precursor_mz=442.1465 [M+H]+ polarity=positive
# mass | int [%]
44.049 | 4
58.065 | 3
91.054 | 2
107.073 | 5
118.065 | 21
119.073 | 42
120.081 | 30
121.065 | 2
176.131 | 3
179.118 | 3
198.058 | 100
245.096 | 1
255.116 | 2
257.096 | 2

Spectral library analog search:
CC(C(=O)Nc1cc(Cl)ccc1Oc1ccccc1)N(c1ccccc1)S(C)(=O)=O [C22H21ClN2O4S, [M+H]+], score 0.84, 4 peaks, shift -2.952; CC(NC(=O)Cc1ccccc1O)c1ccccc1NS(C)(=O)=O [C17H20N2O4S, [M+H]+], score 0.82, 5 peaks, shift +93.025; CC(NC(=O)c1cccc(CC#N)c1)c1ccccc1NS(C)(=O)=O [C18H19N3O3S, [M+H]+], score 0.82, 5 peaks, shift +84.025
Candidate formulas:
C19H27N3O5S2 (0.0 ppm), C14H30F2NO8PS (-1.3 ppm), C19H22ClF6N3 (-3.2 ppm); 114 CHNOPSFCl formulas within 5 ppm
Composition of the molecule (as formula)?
C19H27N3O5S2
Q: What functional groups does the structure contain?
tertiary amine, aniline nitrogen, sulfonamide, benzene ring
Deduced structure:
CN(CCOc1ccc(NS(C)(=O)=O)cc1)CCc1ccc(NS(C)(=O)=O)cc1
Compound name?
Dofetilide
Instrument:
Orbitrap ID-X
Which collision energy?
NCE 45
